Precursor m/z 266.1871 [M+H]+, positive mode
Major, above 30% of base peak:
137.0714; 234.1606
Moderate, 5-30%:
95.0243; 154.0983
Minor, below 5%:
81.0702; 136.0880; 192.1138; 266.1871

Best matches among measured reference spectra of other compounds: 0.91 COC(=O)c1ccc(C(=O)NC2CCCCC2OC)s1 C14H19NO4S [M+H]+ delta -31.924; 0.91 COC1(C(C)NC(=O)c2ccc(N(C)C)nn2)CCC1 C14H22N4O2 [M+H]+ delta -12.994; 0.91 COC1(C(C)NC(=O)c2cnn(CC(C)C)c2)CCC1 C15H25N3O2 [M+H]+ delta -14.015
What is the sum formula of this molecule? C14H23N3O2
Structure, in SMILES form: COC1(C(C)NC(=O)c2ccn(C(C)C)n2)CCC1
State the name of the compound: N-[1-(1-methoxycyclobutyl)ethyl]-1-(propan-2-yl)-1H-pyrazole-3-carboxamide
MS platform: Bruker timsTOF Pro 2
Which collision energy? 20 eV
Collision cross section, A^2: 165.3
